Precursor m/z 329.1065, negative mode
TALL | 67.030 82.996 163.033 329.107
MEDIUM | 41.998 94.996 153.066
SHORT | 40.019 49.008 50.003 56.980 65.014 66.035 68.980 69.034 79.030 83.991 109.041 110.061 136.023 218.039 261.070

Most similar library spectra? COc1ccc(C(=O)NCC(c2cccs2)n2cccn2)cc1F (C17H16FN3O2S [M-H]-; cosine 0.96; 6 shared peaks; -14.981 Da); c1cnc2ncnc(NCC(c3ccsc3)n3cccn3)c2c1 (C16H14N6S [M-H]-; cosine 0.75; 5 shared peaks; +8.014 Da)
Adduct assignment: [M-H]-
What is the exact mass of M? 330.1150
Identify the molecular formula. C16H18N4O2S
Product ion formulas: 163.033 C8H7N2S-; 153.066 C7H9N2O2-; 110.061 C6H8NO-; 94.996 C5H3S-; 82.996 C4H3S-; 67.030 C3H3N2-; 41.998 CNO-
What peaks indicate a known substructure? 41.998 = cyanate
Give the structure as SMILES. Cc1noc(C)c1CC(=O)NCC(c1cccs1)n1cccn1
Which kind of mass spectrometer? Orbitrap ID-X, MSn scans merged into one pseudo-MS2
Which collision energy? stepped or merged NCE 20/30/40/60
